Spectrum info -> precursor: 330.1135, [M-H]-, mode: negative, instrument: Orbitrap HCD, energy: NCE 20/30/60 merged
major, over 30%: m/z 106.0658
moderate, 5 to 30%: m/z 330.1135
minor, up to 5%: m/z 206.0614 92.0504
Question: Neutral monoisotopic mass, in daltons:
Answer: 331.1208
Question: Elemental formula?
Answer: C21H17NO3
Question: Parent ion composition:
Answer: C21H16NO3-
Question: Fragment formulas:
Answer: 106.0658 C7H8N-
Question: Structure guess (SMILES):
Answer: CN(C(=O)c1ccccc1-c1ccccc1C(=O)O)c1ccccc1
